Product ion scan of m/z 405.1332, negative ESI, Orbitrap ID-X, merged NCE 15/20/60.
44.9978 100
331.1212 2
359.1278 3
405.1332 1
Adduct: [M+HCOO]-
Formula: C18H21ClN4O2
